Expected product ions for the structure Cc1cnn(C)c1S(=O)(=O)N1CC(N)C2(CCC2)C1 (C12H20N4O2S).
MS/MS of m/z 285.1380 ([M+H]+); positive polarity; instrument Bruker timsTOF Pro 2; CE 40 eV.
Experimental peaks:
INTENSE at m/z 97.076 [C5H9N2+] 111.056 159.023 [C5H7N2O2S+].
MODERATE at m/z 77.039 [C6H5+] 79.055 [C6H7+] 80.050 [C5H6N+] 81.070 [C6H9+] 83.061 [C4H7N2+] 95.061 [C5H7N2+] 108.081 [C7H10N+] 110.097 [C7H12N+] 161.038 [C5H9N2O2S+].
